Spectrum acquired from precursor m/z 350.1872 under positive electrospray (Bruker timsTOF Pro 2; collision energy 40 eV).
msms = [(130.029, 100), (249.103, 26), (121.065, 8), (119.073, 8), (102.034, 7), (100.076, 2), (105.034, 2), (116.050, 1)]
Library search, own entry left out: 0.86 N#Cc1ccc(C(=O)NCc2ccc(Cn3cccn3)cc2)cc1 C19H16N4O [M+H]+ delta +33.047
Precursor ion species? [M+H]+
What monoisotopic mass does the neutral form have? 349.1790
Write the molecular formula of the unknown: C21H23N3O2
Write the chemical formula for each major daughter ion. 249.103 C16H13N2O+; 130.029 C8H4NO+; 119.073 C8H9N+; 102.034 C7H4N+
Best-matching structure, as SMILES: CC1CN(Cc2cccc(CNC(=O)c3cccc(C#N)c3)c2)CCO1
